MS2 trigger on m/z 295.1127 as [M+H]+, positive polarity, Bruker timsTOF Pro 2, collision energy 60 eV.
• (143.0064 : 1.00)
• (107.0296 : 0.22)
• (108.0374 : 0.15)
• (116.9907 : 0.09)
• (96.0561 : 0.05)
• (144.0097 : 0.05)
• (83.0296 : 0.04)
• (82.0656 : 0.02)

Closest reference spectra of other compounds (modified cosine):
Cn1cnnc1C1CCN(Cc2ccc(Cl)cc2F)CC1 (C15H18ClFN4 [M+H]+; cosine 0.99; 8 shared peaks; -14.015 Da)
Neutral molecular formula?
C14H16ClFN4
Structure, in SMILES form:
Fc1ccc(Cl)cc1CN1CCC(c2nnc[nH]2)CC1
